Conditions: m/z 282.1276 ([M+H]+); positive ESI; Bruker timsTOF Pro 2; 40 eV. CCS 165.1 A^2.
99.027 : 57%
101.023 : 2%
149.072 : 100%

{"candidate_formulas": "C21H15N (-0.4 ppm), C11H13F2N7 (+1.0 ppm), C13H19N3O2S (+1.9 ppm), C10H20FN3O3S (-2.2 ppm), C10H17F2N3O4 (+5.7 ppm); 20 CHNOPSFCl formulas within 10 ppm", "formula": "C13H19N3O2S", "fragments": "149.072 C8H9N2O+, 99.027 C5H7S+", "smiles": "O=C(NCC1(O)CCSC1)c1[nH]nc2c1CCCC2"}
